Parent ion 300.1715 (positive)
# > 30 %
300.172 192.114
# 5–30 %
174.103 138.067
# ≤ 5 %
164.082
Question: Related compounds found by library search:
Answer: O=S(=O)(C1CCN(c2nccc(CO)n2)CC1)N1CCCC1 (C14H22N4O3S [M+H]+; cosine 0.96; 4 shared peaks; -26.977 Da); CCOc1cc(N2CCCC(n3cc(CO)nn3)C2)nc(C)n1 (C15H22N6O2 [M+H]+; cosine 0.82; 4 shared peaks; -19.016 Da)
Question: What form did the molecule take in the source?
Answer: [M+H]+
Question: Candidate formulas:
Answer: C8H23FN7O2P (+2.5 ppm), C17H21N3O2 (+2.8 ppm), C12H22ClN7 (+5.7 ppm); 21 CHNOPSFCl formulas within 10 ppm
Question: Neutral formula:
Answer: C17H21N3O2
Question: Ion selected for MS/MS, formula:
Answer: C17H22N3O2+
Question: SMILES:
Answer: Cc1ccc(OC2CCN(c3nccc(CO)n3)CC2)cc1
Question: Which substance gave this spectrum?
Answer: {2-[4-(4-methylphenoxy)piperidin-1-yl]pyrimidin-4-yl}methanol
Question: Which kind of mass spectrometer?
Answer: Bruker timsTOF Pro 2
Question: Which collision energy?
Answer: 20 eV
Question: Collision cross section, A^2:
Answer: 179.5
